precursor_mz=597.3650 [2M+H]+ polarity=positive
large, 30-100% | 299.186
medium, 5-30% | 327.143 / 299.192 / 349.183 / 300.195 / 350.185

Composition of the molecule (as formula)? C17H22N4O
Instrument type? Bruker timsTOF Pro 2
Collision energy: 20 eV
Collision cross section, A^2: 239.8
